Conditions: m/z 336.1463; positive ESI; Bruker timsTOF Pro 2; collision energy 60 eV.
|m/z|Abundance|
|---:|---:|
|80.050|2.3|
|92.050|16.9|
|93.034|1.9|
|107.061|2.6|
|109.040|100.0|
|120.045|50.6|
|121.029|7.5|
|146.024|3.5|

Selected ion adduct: [M+H]+. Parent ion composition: C18H18N5O2+. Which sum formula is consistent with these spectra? C18H17N5O2. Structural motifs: amide, benzene ring, pyridine, pyrazole. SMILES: Cc1cc(C(=O)Nc2ccc(C(=O)NCc3ccncc3)cc2)[nH]n1.
